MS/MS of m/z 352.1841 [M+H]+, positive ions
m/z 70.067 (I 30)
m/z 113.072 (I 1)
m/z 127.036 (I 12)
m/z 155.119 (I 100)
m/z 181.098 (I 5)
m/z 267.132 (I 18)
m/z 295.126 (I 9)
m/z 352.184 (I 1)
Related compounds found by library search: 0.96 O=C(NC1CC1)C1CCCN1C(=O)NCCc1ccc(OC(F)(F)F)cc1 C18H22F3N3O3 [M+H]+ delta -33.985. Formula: C18H23F2N3O2. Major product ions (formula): 295.126 C15H17F2N2O2+, 267.132 C14H17F2N2O+, 181.098 C9H13N2O2+, 155.119 C8H15N2O+, 127.036 C7H5F2+, 70.067 C4H8N+. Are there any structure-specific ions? 70.067 = pyrrolinium (proline/pyrrolidine immonium). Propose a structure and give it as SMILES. N(C(=O)C1CCCN1C(=O)NC(CC)c1cc(F)ccc1F)C1CC1. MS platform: Bruker timsTOF Pro 2. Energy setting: stepped 20/40/60 eV. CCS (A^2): 187.1.
